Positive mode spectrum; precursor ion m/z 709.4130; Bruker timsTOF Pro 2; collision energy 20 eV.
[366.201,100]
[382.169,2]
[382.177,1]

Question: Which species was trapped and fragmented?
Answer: [2M+Na]+
Question: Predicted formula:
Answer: C17H25N7O
Question: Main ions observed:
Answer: 366.201 C17H25N7NaO+
